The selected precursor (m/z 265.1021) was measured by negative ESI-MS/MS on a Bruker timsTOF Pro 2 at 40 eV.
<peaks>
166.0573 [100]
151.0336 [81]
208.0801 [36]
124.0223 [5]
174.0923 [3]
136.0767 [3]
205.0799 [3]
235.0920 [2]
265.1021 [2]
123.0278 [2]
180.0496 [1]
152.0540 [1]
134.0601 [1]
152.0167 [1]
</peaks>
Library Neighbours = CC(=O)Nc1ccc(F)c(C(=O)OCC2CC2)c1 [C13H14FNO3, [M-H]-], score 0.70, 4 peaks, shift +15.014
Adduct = [M-H]-
Formula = C13H18N2O2S
Fragments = 208.0801 C11H14NOS-; 166.0573 C8H10N2S-; 151.0336 C7H7N2S-
Rdbe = 6
Groups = amide; thiazole
Smiles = CC1(C(=O)Nc2nc3c(s2)CCC3(C)C)COC1
Name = N-{4,4-dimethyl-4H,5H,6H-cyclopenta[d][1,3]thiazol-2-yl}-3-methyloxetane-3-carboxamide
